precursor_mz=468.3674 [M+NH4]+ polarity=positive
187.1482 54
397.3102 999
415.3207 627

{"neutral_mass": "450.3345", "candidate_formulas": "C22H47ClN4O3 (-0.2 ppm), C28H47FOS (+0.9 ppm), C27H46O5 (-2.1 ppm), C24H47FO6 (-4.6 ppm), C23H50N2O2S2 (+4.9 ppm); 17 CHNOPSFCl formulas within 5 ppm", "formula": "C27H46O5", "smiles": "CCC1C(O)C2C(CC(O)C3(C)C(C(C)CC(C)C(=O)O)CCC23)C2(C)CCC(O)CC12", "instrument": "Orbitrap ID-X", "collision_energy": "NCE 15%"}
